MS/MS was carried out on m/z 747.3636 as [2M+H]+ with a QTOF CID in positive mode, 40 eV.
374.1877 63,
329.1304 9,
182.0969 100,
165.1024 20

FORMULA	C23H23N3O2
SMILES	CCNC(=O)c1cccc(NC(=O)CNc2ccccc2-c2ccccc2)c1
